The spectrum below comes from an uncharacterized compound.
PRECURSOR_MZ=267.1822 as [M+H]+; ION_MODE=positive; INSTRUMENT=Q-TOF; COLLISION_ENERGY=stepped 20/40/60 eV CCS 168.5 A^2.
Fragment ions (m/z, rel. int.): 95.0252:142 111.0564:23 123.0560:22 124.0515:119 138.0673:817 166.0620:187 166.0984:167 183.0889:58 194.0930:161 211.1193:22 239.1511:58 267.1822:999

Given [M+H]+, one obtains M = 267.1822 - 1.0073 = 266.1749 Da.
How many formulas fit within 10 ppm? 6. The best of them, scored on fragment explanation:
C10H23FN4O3 -1.9 ppm, 62%
C13H22N4O2 +2.4 ppm, 100%
C11H27N2O3P -3.8 ppm, 15%
C8H23ClN8 +5.6 ppm, 95%
m/z 111.0564: C5H7N2O+ (C13H22N4O2); unassigned (C8H23ClN8).
Given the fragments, C13H22N4O2 is the most plausible formula (+2.4 ppm; RDBE 5).
Taking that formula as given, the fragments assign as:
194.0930 C9H12N3O2+, loss of C4H11N
183.0889 C7H11N4O2+, loss of C6H12
166.0984 C8H12N3O+, loss of C5H11NO
166.0620 C7H8N3O2+, loss of C6H15N
138.0673 C6H8N3O+, loss of C7H15NO
124.0515 C5H6N3O+, loss of C8H17NO
95.0252 C4H3N2O+, loss of C9H20N2O
Bond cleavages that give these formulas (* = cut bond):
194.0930 *C(=O)CN(C)c1cc(OCC)ncn1
183.0889 *NC(=O)CN(C)c1cc(O*)ncn1
166.0984 *CN(C)c1cc(OCC)ncn1
166.0620 *Oc1cc(N(C)CC(*)=O)ncn1
Hit: N-tert-butyl-2-[(6-ethoxypyrimidin-4-yl)(methyl)amino]acetamide, C13H22N4O2, CCOc1cc(N(C)CC(=O)NC(C)(C)C)ncn1
